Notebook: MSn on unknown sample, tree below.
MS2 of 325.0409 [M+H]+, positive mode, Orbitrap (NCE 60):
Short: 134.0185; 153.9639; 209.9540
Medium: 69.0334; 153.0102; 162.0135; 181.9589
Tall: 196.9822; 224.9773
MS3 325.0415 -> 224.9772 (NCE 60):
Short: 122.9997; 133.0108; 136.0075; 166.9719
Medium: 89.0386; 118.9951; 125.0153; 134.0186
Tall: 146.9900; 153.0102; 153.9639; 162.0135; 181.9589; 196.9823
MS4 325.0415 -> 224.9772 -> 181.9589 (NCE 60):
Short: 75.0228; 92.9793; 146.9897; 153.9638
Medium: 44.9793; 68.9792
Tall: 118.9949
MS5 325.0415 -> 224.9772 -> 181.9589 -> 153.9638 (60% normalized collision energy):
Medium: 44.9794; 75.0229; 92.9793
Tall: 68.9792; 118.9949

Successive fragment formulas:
C14H14ClN2O3S+ -(C4H8N2O)-> C10H6ClO2S+ -(C2H3O)-> C8H3ClOS+ -(CO)-> C7H3ClS+
Formula	C14H13ClN2O3S
Class	Organoheterocyclic compounds > Benzothiophenes > 1-benzothiophenes
Smiles	COc1ccc2c(Cl)c(C(=O)NNC(=O)C3CC3)sc2c1
